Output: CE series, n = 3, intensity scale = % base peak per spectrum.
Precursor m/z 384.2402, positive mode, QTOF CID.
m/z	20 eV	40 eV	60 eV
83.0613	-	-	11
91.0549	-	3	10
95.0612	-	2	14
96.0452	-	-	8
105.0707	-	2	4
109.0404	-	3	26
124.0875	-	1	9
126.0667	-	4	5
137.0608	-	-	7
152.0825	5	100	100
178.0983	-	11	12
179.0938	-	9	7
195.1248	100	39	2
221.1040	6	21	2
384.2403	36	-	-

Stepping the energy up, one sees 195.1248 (C9H15N4O+) lose its lead to 152.0825 (C7H10N3O+).
Adduct: [M+H]+
Fragments: 221.1040 C10H13N4O2+; 195.1248 C9H15N4O+; 178.0983 C9H12N3O+; 152.0825 C7H10N3O+; 109.0404 C5H5N2O+; 95.0612 C5H7N2+; 91.0549 C7H7+; 83.0613 C4H7N2+
Formula: C21H29N5O2
Smiles: CC(C)(CNC(=O)N1CCN(c2nccc(OC)n2)CC1)Cc1ccccc1
